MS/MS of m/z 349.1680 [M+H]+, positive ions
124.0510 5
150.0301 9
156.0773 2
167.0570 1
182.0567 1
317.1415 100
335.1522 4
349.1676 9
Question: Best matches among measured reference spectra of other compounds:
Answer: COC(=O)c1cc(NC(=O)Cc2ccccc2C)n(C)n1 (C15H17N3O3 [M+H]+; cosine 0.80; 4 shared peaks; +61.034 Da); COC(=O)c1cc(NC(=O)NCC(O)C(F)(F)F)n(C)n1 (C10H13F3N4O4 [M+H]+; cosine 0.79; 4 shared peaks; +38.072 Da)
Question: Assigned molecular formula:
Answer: C17H21FN4O3
Question: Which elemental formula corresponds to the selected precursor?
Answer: C17H22FN4O3+
Question: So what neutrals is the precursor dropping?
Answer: CH4O (methanol) to 317.1415
Question: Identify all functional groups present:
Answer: ester, methoxy, urea, benzene ring, pyrazole, aryl fluoride
Question: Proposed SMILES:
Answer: COC(=O)c1cc(NC(=O)NCC(C)(C)c2ccccc2F)n(C)n1
Question: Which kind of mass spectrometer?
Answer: Bruker timsTOF Pro 2
Question: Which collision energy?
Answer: 20 eV
Question: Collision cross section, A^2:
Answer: 184.4
